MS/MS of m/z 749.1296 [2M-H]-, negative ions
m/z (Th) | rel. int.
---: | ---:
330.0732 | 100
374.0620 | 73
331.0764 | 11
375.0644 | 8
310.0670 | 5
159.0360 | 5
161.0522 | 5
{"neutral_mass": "375.0689", "formula": "C17H14FN3O4S", "fragments": "161.0522 C9H6FN2-", "rdbe": "12", "smiles": "O=C(O)Cc1cccc(NS(=O)(=O)c2cnn(-c3ccccc3F)c2)c1", "instrument": "Bruker timsTOF Pro 2", "collision_energy": "stepped 20/40/60 eV", "ccs": "242.6"}
